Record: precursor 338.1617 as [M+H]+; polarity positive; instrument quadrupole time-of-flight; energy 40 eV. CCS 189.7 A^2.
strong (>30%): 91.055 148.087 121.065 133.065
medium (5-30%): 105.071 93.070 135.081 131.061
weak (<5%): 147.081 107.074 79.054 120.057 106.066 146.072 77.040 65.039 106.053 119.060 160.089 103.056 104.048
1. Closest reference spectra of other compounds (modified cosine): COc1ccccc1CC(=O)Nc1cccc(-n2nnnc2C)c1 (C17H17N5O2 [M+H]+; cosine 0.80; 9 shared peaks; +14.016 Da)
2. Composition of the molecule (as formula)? C18H19N5O2
3. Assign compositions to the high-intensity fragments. 133.065 C9H9O+; 121.065 C8H9O+; 105.071 C8H9+; 93.070 C7H9+; 91.055 C7H7+
4. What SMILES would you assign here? COc1ccccc1CCC(=O)Nc1ccc(C)c(-n2cnnn2)c1
